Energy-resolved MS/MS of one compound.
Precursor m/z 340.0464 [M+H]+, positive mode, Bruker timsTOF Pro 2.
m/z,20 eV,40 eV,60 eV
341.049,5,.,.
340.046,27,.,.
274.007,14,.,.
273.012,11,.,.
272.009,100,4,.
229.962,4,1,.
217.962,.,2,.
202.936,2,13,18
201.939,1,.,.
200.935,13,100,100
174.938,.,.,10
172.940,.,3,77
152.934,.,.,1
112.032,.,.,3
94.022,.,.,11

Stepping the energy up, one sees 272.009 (C11H12BrFNO+) lose its lead to 200.935 (C7H3BrFO+).
Annotate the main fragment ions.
272.009 C11H12BrFNO+, 200.935 C7H3BrFO+, 172.940 C6H3BrF+, 94.022 C6H3F+
What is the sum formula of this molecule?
C14H15BrFN3O
What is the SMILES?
CC(CNC(=O)c1cc(F)ccc1Br)Cn1ccnc1
